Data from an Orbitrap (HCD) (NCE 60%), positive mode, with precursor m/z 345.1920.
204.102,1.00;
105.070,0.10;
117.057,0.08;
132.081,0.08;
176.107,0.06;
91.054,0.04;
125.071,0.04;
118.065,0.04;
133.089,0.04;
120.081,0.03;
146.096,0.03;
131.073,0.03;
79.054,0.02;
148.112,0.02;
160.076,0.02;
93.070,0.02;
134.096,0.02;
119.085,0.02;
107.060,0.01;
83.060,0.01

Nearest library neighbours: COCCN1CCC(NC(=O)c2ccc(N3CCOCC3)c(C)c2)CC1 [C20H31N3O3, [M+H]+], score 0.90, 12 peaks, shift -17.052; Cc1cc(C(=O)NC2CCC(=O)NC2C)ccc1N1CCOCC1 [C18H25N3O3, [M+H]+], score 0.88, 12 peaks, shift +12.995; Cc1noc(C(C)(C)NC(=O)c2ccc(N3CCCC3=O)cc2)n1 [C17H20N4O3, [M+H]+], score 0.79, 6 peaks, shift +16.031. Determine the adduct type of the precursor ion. [M+H]+. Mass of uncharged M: 344.1848. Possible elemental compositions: C18H24N4O3 (-0.3 ppm), C9H26FN8O3P (-0.7 ppm), C14H28F3N2O2P (+2.0 ppm), C11H24N10OS (-2.3 ppm); 22 CHNOPSFCl formulas within 5 ppm. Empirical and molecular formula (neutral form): C18H24N4O3. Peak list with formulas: 204.102 C12H14NO2+, 176.107 C11H14NO+, 132.081 C9H10N+, 117.057 C8H7N+, 91.054 C7H7+. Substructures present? amide; alcohol; aniline nitrogen; benzene ring; morpholine; pyrazole. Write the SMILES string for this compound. Cc1cc(C(=O)NCC(O)c2ccnn2C)ccc1N1CCOCC1.
